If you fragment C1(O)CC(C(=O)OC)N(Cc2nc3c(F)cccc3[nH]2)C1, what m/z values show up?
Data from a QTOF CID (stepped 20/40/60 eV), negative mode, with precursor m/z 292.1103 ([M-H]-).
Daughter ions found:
{"peaks": [
  {"mz": 129.045, "intensity": 6, "annotation": "C8H5N2-"},
  {"mz": 135.037, "intensity": 13, "annotation": "C7H4FN2-"},
  {"mz": 148.045, "intensity": 100, "annotation": "C8H5FN2-"},
  {"mz": 149.052, "intensity": 66, "annotation": "C8H6FN2-"},
  {"mz": 160.032, "intensity": 9, "annotation": "C8H3FN3-"},
  {"mz": 176.064, "intensity": 17, "annotation": "C9H7FN3-"},
  {"mz": 204.093, "intensity": 4},
  {"mz": 214.079, "intensity": 39, "annotation": "C12H9FN3-"},
  {"mz": 216.094, "intensity": 36, "annotation": "C12H11FN3-"},
  {"mz": 232.090, "intensity": 58, "annotation": "C12H11FN3O-"},
  {"mz": 260.084, "intensity": 84, "annotation": "C13H11FN3O2-"},
  {"mz": 292.110, "intensity": 8, "annotation": "C14H15FN3O3-"}
]}
Ion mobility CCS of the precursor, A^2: 167.0
